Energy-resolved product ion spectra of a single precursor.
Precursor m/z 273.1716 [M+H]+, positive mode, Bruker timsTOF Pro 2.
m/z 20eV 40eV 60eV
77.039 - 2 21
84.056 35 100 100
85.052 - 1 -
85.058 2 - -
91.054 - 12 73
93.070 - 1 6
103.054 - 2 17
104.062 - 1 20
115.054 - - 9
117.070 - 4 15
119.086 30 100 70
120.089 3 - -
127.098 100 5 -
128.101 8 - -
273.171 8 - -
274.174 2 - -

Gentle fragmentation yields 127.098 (C5H11N4+) as the main ion, while stronger fragmentation makes 84.056 (C3H6N3+) the main ion.
1. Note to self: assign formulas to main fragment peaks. 127.098 C5H11N4+; 119.086 C9H11+; 117.070 C9H9+; 104.062 C8H8+; 103.054 C8H7+; 91.054 C7H7+; 84.056 C3H6N3+; 77.039 C6H5+
2. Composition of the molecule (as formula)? C15H20N4O
3. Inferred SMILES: Cc1ccc(C)c(CC(=O)N(C)Cc2ncnn2C)c1
4. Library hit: 2-(2,5-dimethylphenyl)-N-methyl-N-[(1-methyl-1H-1,2,4-triazol-5-yl)methyl]acetamide
